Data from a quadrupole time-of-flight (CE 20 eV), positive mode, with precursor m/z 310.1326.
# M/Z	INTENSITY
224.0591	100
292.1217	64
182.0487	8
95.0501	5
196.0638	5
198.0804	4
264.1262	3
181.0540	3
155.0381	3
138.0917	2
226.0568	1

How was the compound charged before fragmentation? [M+H]+
Which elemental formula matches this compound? C15H20ClN3O2
Deduced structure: n1cccc(Cl)c1N1CCN(C(=O)C(C)(O)C2CC2)CC1
